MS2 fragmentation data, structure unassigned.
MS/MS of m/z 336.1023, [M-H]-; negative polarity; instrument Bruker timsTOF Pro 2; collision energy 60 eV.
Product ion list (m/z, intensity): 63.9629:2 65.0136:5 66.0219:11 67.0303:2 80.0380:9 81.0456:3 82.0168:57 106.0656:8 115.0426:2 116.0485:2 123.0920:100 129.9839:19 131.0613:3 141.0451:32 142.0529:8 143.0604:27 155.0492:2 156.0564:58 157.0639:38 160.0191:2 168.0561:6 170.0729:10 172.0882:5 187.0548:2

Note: [M-H]- assumed; M = 336.1023 + 1.0073 = 337.1096 Da.
69 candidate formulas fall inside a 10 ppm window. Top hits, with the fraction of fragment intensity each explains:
C15H19N3O4S -0.2 ppm, 99%
C13H13F2N7O2 -0.9 ppm, 95%
C10H20ClN7O2S +2.4 ppm, 96%
C14H17FN5O2P -2.4 ppm, 99%
C9H20N7O3PS +2.9 ppm, 100%
Rather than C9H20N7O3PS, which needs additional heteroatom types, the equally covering C15H19N3O4S is selected (-0.2 ppm, RDBE 8).
Going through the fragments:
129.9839 C3H2N2O2S-, loss of C12H16NO2
123.0920 C7H11N2-, loss of C8H7NO4S
106.0656 C7H8N-, loss of C8H10N2O4S
80.0380 C4H4N2-, loss of C11H14NO4S
65.0136 C3HN2-, loss of C12H17NO4S
Substructure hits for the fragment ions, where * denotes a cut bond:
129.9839 *n1cnc(S(*)(=O)=O)c1
123.0920 *c1cn(CC(C)C)cn1
106.0656 *c1ccccc1N(*)C
80.0380 *Cn1cnc(*)c1
What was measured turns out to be CC(C)Cn1cnc(S(=O)(=O)N(C)c2ccccc2C(=O)O)c1, i.e. C15H19N3O4S.
